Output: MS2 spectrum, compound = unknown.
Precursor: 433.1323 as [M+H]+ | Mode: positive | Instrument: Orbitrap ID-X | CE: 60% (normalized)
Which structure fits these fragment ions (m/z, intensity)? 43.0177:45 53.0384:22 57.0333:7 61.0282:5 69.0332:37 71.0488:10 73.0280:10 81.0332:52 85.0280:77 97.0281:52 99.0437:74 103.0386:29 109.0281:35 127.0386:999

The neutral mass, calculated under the [M+H]+ assumption, is 433.1323 - 1.0073 = 432.1250 Da.
Filtering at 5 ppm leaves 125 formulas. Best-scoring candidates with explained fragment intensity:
C15H24N6O5S2 +0.1 ppm, 100%
C15H16N10O6 -0.9 ppm, 100%
C18H24O12 -4.1 ppm, 100%
Result: C18H24O12 (-4.1 ppm, RDBE 7). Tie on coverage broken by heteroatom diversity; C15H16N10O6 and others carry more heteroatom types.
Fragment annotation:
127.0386 C6H7O3+, loss of C12H18O9
109.0281 C6H5O2+, loss of C12H20O10
99.0437 C5H7O2+, loss of C13H18O10
97.0281 C5H5O2+, loss of C13H20O10
85.0280 C4H5O2+, loss of C14H20O10
81.0332 C5H5O+, loss of C13H20O11
69.0332 C4H5O+, loss of C14H20O11
43.0177 C2H3O+, loss of C16H22O11
Rough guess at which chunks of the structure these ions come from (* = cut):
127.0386 *Oc1c(C)occc1=O
109.0281 *c1c(C)occc1=O
69.0332 *CC(C)(O)C*
What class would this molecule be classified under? Lipids and lipid-like molecules / Saccharolipids
Most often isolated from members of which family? Fabaceae
Answer: Licoagroside B; C18H24O12; Cc1occc(=O)c1OC1OC(COC(=O)CC(C)(O)CC(=O)O)C(O)C(O)C1O
